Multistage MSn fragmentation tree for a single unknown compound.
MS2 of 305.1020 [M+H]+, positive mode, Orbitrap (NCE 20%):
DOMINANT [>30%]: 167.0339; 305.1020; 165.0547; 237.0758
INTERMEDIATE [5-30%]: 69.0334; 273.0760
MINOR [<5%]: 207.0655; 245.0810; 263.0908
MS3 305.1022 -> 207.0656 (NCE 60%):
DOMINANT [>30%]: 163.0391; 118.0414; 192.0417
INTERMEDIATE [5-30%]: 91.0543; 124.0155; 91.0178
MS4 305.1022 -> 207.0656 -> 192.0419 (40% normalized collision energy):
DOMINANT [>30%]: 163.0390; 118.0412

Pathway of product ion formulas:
C16H17O6+ -(C5H6O2)-> C11H11O4+ -(CH3)-> C10H8O4+
Q: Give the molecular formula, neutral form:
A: C16H16O6
Q: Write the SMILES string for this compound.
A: C1C(=O)C=C(OC)C2(Oc3cc(OC)cc(O)c3C2=O)C1C
